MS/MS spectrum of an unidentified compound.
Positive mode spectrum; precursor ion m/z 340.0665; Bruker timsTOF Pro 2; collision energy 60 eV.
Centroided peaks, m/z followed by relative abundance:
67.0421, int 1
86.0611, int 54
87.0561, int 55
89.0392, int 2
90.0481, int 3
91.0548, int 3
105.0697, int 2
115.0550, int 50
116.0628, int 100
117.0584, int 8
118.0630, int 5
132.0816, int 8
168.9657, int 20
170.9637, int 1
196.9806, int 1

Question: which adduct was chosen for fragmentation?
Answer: [M+H]+
Question: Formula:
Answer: C14H18BrN3O2
Question: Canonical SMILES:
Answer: c1(C2CC2NC(=O)NCCNC(C)=O)ccccc1Br
